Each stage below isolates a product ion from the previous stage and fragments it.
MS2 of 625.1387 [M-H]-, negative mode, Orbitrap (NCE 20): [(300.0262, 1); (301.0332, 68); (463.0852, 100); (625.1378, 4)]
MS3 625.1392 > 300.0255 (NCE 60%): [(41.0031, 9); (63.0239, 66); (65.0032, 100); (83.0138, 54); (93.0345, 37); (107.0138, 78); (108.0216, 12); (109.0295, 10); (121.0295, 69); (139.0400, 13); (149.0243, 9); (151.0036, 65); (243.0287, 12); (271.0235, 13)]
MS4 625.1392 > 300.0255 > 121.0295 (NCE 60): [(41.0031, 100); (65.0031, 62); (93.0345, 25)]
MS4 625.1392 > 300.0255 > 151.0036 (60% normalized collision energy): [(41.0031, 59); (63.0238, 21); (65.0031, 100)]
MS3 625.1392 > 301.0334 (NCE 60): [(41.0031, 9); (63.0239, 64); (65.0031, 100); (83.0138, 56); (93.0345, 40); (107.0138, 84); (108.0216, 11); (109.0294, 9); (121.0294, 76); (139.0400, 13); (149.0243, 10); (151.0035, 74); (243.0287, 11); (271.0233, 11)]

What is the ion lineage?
C27H29O17- -(C12H21O10)-> C15H8O7- -(C8H3O5)-> C7H5O2-
C27H29O17- -(C12H20O10)-> C15H9O7-
1. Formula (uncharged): C27H30O17
2. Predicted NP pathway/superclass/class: Shikimates and Phenylpropanoids / Flavonoids / Flavonols
3. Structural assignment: O=c1c(OC2OC(CO)C(O)C(O)C2O)c(-c2ccc(OC3OC(CO)C(O)C(O)C3O)c(O)c2)oc2cc(O)cc(O)c12
4. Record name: Quercetin 3,4'-diglucoside
